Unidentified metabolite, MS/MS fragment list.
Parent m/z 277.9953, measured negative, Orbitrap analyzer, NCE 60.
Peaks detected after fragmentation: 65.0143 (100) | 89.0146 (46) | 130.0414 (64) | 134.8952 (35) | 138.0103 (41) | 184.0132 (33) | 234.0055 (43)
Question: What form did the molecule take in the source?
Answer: [M-H]-
Question: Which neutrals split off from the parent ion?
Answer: CO2 (carbon dioxide) to 234.0055
Question: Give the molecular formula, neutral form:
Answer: C9H5ClF3N3O2
Question: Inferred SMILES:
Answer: Cc1cc(C(F)(F)F)n2nc(C(=O)O)c(Cl)c2n1
